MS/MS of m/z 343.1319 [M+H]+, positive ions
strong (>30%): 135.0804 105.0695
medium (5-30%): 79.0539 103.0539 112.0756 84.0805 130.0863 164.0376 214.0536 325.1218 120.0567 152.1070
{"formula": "C15H22N2O5S", "precursor_ion": "C15H23N2O5S+", "diagnostic_ions": "84.0805 = tetrahydropyridinium (piperidine type)", "smiles": "COc1cccc(CCNS(=O)(=O)N2CCC(C(=O)O)CC2)c1", "instrument": "Orbitrap ID-X", "collision_energy": "merged NCE 20/30/60"}
